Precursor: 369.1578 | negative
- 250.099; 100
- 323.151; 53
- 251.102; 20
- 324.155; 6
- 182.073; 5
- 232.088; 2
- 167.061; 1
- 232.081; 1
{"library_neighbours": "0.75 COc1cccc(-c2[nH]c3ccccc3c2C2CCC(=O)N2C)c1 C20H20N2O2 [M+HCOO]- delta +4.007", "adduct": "[M+HCOO]-", "formula": "C18H20N4O2", "fragments": "323.151 C18H19N4O2-; 250.099 C15H12N3O-; 182.073 C11H8N3-", "smiles": "CNC(=O)CC1(O)CCCN(c2c(C#N)cnc3ccccc23)C1", "instrument": "Bruker timsTOF Pro 2", "collision_energy": "20 eV", "ccs": "184.5"}
